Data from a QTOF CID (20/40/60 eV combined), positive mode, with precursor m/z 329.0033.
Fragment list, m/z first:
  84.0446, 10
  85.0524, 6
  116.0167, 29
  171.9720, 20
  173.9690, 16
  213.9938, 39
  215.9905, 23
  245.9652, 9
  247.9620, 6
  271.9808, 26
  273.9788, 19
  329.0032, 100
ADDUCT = [M+H]+
FORMULA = C12H10Cl2N4OS
SMILES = O=C1NCCC1Sc1n[nH]c(-c2cc(Cl)cc(Cl)c2)n1
